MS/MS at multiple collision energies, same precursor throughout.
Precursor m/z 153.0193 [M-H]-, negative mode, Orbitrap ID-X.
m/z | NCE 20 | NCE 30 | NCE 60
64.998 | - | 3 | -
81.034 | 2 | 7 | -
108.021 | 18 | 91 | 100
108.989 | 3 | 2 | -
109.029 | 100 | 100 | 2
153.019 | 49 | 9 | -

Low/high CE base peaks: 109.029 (C6H5O2-) / 108.021 (C6H4O2-).
Assign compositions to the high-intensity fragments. 109.029 C6H5O2-; 108.021 C6H4O2-
Chemical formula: C7H6O4
Biosynthetic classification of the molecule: Shikimates and Phenylpropanoids > Phenolic acids (C6-C1)
Write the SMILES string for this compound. O=C(O)c1cc(O)ccc1O
Which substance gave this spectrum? 2,5-DIHYDROXYBENZOIC ACID
